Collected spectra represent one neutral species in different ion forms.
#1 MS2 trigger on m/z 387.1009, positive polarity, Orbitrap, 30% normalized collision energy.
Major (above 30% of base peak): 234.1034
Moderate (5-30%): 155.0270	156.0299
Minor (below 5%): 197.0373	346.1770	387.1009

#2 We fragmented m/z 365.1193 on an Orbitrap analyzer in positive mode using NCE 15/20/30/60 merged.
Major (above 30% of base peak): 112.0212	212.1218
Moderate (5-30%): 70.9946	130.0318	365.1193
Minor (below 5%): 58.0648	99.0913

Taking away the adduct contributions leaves 364.1117 from 387.1009 as [M+Na]+; 364.1120 from 365.1193 as [M+H]+.
1. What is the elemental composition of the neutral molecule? C17H21ClN4OS
2. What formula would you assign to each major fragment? from the [M+H]+ precursor, 212.1218 C10H18N3S+, 112.0212 C5H6NS+, 99.0913 C5H11N2+
3. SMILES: Cc1nc(CN2CCCN(C(=O)Nc3cccc(Cl)c3)CC2)cs1
